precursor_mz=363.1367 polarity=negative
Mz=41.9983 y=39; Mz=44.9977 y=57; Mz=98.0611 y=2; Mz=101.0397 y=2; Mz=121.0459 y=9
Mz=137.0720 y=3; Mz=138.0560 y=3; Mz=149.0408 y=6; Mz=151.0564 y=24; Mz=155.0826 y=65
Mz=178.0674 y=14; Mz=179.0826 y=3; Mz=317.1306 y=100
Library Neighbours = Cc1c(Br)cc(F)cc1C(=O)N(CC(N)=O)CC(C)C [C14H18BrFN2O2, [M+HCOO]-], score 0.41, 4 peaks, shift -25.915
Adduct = [M+HCOO]-
Neutral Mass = 318.1380
Formula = C17H19FN2O3
Smiles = Cc1c(CNC(=O)C2CCN(C)C(=O)C2)oc2ccc(F)cc12
Instrument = Orbitrap ID-X, MSn scans merged into one pseudo-MS2
Collision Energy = stepped or merged NCE 15/20/40/60
